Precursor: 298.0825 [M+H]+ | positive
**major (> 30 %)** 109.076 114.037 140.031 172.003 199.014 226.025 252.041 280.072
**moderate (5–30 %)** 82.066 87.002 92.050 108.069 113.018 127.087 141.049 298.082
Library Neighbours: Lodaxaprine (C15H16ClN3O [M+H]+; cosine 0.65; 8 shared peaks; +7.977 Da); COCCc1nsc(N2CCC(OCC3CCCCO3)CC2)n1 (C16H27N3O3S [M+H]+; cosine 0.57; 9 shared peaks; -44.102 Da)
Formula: C13H13F2N3OS
Fragments: 280.072 C13H12F2N3S+, 252.041 C11H8F2N3S+, 226.025 C9H6F2N3S+, 199.014 C8H5F2N2S+, 82.066 C5H8N+
Neutral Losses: H2O (water) to 280.072
Smiles: C1CC(O)CCN1c1nc(-c2cc(F)cc(F)c2)ns1
Instrument: Bruker timsTOF Pro 2
Collision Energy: 40 eV
Ccs: 167.0
